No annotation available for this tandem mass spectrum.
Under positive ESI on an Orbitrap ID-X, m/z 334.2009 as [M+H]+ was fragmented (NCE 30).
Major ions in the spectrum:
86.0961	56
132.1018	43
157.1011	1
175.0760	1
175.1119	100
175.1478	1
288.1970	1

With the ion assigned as [M+H]+, the free molecule has mass 334.2009 - 1.0073 = 333.1936.
12 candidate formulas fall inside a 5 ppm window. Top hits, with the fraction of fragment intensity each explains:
C9H25F2N7O4 0.0 ppm, 50%
C19H27NO4 -1.2 ppm, 100%
C12H27N7O2S -3.2 ppm, 50%
C16H28FNO5 -4.6 ppm, 50%
On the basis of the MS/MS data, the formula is C19H27NO4 (-1.2 ppm; 7 rings and double bonds).
What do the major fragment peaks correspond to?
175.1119 C12H15O+, loss of C7H13NO3
132.1018 C6H14NO2+, loss of C13H14O2
86.0961 C5H12N+, loss of C14H16O4; leucine/isoleucine immonium
Our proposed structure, CC(C)CC(NC(=O)Cc1ccc2c(c1)CCC(C)(C)O2)C(=O)O, matches the formula C19H27NO4.
What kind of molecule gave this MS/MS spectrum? Organic acids and derivatives > Carboxylic acids and derivatives
